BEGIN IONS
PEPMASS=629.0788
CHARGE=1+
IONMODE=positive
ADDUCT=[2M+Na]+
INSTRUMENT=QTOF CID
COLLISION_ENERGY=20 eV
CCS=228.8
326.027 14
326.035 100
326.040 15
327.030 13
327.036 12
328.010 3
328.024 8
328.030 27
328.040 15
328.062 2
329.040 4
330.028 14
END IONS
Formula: C11H14ClN3O3S
